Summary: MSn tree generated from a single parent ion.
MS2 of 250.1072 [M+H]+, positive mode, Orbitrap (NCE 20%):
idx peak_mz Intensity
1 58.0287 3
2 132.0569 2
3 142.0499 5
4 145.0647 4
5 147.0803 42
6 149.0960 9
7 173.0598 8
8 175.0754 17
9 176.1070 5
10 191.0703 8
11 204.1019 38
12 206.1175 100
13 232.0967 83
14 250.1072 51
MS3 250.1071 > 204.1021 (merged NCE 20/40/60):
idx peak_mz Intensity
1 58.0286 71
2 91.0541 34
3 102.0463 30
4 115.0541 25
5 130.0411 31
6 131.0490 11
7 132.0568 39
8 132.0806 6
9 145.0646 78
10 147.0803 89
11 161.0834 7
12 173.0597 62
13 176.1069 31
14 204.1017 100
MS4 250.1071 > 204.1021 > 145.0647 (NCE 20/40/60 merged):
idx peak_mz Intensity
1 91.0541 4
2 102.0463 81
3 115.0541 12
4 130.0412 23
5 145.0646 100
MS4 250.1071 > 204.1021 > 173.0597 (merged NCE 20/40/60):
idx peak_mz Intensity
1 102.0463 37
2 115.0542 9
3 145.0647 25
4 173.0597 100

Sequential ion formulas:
C13H16NO4+ -(CH2O2)-> C12H14NO2+ -(C2H5NO)-> C10H9O+
C13H16NO4+ -(CH2O2)-> C12H14NO2+ -(CH5N)-> C11H9O2+
Which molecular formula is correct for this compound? C13H15NO4. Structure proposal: COc1ccc(C2C(C(=O)O)CC(=O)N2C)cc1.
